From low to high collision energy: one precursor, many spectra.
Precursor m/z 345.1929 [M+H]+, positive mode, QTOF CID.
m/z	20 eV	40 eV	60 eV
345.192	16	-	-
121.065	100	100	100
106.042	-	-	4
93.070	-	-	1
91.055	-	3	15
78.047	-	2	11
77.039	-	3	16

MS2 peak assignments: 121.065 C8H9O+, 91.055 C7H7+, 78.047 C6H6+, 77.039 C6H5+. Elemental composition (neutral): C18H24N4O3. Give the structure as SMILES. N(C(=O)N1CC(O)C(C)(C)C1)c1ccn(Cc2ccc(OC)cc2)n1.
